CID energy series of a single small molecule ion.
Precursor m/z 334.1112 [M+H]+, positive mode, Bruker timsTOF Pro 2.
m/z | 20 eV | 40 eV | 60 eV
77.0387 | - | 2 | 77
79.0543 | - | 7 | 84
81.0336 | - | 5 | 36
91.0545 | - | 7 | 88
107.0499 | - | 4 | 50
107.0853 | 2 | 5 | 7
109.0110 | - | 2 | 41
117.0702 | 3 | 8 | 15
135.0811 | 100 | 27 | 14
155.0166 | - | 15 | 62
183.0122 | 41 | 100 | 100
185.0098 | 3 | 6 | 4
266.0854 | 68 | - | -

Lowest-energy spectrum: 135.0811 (C9H11O+) on top. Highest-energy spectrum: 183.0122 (C8H7O3S+) on top.
Question: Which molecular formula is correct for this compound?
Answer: C17H19NO4S
Question: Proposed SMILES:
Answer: CS(=O)(=O)c1cccc(C(=O)N2CCCCC2c2ccco2)c1
